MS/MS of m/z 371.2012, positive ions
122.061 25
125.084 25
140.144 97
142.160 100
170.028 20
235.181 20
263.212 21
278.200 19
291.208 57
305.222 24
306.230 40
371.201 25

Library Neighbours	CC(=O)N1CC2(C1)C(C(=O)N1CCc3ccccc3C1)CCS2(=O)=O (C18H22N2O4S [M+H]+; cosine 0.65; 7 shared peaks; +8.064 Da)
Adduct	[M+H]+
Neutral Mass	370.1926
Candidate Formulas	C18H36ClFS2 (+2.2 ppm), C18H30N2O4S (+3.5 ppm), C19H31FN2S2 (+7.2 ppm); 60 CHNOPSFCl formulas within 10 ppm
Formula	C18H30N2O4S
Groups	amide, sulfone, piperidine
Smiles	S1(=O)(=O)CCC(C(=O)N2CC(C)(C)CC(C)(C)C2)C12CN(C(C)=O)C2
Instrument	Bruker timsTOF Pro 2
Collision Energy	40 eV
Ccs	215.0
